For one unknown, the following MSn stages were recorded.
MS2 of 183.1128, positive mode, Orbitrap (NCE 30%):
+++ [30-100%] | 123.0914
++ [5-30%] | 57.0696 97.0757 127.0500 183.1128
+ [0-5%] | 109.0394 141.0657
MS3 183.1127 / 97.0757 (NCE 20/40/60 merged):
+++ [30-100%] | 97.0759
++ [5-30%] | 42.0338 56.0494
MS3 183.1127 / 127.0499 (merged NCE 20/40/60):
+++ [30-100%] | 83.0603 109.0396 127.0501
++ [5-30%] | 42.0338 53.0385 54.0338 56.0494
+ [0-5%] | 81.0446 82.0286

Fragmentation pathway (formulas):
C9H15N2O2+, minus C4H6O2 gives C5H9N2+
C9H15N2O2+, minus C4H8 gives C5H7N2O2+
Determine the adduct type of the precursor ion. [M+H]+
Chemical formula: C9H14N2O2
Give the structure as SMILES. Cc1n[nH]c(C)c1C(C)CC(=O)O
What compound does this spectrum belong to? 3-(3,5-dimethyl-1H-pyrazol-4-yl)butanoic acid
